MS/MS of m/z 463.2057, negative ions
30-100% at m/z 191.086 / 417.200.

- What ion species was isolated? [M+HCOO]-
- Composition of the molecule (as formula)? C18H34N4O3S2
- Observed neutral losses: CH2O2 (formic acid from the adduct) to 417.200
- Moieties: tertiary amine, sulfonamide, urea, thioether, piperidine
- Connectivity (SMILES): CS(=O)(=O)NCC1CCCCN1C(=O)NCC1(N2CCSCC2)CCCC1
- Which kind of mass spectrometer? Orbitrap ID-X
- Collision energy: 20% (normalized)
